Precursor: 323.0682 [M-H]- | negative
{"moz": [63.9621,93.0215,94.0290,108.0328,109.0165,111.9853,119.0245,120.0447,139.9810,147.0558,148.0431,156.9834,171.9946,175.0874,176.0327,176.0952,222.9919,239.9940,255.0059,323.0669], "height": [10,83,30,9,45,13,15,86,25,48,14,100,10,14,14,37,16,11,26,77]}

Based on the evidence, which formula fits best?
C12H15F3N2O3S
Fragment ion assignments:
156.9834 C5H3NO3S-; 94.0290 C5H4NO-; 93.0215 C5H3NO-
What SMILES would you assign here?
O=S(=O)(NC1CCCC1)c1ccc(OCC(F)(F)F)nc1
Q: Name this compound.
N-cyclopentyl-6-(2,2,2-trifluoroethoxy)pyridine-3-sulfonamide
Which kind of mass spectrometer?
Bruker timsTOF Pro 2
Which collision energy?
40 eV
CCS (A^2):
171.9
